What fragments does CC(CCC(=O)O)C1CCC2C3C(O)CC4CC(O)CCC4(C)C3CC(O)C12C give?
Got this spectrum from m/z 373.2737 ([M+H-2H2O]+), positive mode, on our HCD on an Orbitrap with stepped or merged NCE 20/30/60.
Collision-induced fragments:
55.054 27
67.054 20
81.070 32
93.070 23
95.086 26
105.070 35
107.086 22
119.086 35
145.101 29
157.102 22
159.117 21
213.163 24
239.181 29
245.153 22
355.263 100
